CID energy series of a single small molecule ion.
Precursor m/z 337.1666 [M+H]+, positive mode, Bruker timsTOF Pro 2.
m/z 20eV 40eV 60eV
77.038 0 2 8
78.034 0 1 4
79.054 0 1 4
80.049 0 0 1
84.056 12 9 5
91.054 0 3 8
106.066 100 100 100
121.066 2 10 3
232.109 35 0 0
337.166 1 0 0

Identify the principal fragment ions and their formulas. 232.109 C12H14N3O2+, 121.066 C8H9O+, 106.066 C7H8N+, 84.056 C3H6N3+. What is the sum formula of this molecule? C19H20N4O2. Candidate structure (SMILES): COc1ccccc1CC(=O)Nc1ccn(CCc2ccncc2)n1.
